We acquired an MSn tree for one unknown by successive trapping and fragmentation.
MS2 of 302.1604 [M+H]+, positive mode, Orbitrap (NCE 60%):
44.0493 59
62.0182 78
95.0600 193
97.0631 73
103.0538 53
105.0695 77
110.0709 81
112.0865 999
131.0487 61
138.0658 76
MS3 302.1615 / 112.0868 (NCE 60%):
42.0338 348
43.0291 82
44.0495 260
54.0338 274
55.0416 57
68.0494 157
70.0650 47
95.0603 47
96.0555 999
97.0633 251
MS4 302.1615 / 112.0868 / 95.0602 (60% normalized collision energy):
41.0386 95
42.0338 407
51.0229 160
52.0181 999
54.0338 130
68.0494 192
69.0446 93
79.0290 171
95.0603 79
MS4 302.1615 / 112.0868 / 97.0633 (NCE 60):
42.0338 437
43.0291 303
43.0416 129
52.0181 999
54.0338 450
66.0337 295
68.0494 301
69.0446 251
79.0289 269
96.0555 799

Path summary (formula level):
C15H20N5O2+, minus C10H10N2O2 gives C5H10N3+, minus H3N gives C5H7N2+
C15H20N5O2+, minus C10H10N2O2 gives C5H10N3+, minus CH3 gives C4H7N3+
{"formula": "C15H19N5O2", "smiles": "Cc1cn(C)nc1NC(=O)NCCc1cccc(C(N)=O)c1"}
